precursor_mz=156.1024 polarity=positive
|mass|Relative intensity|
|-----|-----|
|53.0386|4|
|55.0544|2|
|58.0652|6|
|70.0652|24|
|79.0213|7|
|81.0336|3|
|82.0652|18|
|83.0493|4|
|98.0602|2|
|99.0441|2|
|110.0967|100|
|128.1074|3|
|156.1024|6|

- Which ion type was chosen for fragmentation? [M+H]+
- Formulas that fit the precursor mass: C8H13NO2 (+3.2 ppm)
- What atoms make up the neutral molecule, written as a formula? C8H13NO2
- Key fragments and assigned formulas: 128.1074 C7H14NO+; 110.0967 C7H12N+; 83.0493 C5H7O+; 82.0652 C5H8N+; 81.0336 C5H5O+; 70.0652 C4H8N+; 58.0652 C3H8N+; 53.0386 C4H5+
- Rings/DBs: 3
- Molecular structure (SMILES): O=C(O)C1(NC2CC2)CCC1
- Instrument: Orbitrap ID-X
- Energy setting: NCE 20
